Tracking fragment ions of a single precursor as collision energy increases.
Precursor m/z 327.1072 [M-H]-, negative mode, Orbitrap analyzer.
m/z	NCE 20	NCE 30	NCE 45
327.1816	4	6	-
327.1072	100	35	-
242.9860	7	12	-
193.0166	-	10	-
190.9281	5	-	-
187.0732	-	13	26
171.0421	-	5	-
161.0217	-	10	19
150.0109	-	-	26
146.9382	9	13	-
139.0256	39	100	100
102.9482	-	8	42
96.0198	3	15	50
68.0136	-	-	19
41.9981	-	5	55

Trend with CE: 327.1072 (C14H14F3N4O2-) dominant early, 139.0256 (C4H3N4O2-) dominant late.
1. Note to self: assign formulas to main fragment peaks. 187.0732 C10H10F3-; 139.0256 C4H3N4O2-; 96.0198 C3H2N3O-; 41.9981 CNO-
2. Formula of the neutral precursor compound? C14H15F3N4O2
3. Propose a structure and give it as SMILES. CC(C)(C(=O)NCc1n[nH]c(=O)[nH]1)c1cccc(C(F)(F)F)c1
